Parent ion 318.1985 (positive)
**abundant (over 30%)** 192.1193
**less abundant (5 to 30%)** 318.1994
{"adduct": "[M+H]+", "neutral_mass": "317.1903", "formula": "C18H24FN3O", "precursor_ion": "C18H25FN3O+", "smiles": "CC(C)(C)c1nnc(CN2CCCC2Cc2ccc(F)cc2)o1", "name": "2-tert-butyl-5-({2-[(4-fluorophenyl)methyl]pyrrolidin-1-yl}methyl)-1,3,4-oxadiazole", "instrument": "Bruker timsTOF Pro 2", "collision_energy": "20 eV", "ccs": "176.2"}
